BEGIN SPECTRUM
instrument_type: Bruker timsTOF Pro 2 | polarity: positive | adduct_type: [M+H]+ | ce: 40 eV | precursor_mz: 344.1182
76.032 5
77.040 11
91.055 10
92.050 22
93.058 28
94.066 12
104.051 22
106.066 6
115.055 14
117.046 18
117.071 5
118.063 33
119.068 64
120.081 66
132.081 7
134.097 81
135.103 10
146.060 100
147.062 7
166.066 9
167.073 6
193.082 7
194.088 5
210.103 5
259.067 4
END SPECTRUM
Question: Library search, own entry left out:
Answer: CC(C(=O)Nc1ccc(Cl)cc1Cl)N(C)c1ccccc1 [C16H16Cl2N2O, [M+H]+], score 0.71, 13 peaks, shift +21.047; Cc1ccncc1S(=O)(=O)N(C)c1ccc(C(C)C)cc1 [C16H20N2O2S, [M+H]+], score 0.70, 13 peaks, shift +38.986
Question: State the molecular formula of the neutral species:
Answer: C16H17N5O2S
Question: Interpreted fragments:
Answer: 134.097 C9H12N+; 120.081 C8H10N+; 93.058 C6H7N+
Question: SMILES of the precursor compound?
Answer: CC(C)N(c1ccccc1)S(=O)(=O)c1cccc(-n2cnnn2)c1
